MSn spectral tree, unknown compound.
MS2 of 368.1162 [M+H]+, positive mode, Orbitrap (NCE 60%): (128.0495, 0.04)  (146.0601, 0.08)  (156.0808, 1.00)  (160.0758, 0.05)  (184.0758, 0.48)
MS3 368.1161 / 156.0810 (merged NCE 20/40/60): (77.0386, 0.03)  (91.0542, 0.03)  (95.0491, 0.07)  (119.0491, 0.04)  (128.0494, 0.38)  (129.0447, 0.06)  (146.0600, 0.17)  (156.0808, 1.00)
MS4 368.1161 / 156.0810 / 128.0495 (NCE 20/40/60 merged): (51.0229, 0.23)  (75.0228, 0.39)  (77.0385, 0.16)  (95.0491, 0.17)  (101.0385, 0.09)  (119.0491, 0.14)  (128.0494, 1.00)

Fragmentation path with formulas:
C20H19ClN3O2+, minus C9H9ClN2O2 gives C11H10N+, minus C2H4 gives C9H6N+
{"formula": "C20H18ClN3O2", "smiles": "O=C(CCc1ccc2ccccc2n1)NCC(=O)Nc1ccc(Cl)cc1"}
